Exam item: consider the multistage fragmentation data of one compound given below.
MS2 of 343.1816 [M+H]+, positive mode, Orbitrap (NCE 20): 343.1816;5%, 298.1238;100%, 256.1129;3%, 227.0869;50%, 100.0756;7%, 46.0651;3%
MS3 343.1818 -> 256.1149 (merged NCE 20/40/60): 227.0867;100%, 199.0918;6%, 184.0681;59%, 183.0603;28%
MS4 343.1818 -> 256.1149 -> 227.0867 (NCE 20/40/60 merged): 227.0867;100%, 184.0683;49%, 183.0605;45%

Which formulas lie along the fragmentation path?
C20H24FN2O2+ -(C4H9NO)-> C16H15FNO+ -(CH3N)-> C15H12FO+
- Formula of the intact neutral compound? C20H23FN2O2
- Any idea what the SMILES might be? Cc1ccc(-c2ccc(C(=O)NCCC(=O)N(C)C)c(F)c2)cc1C
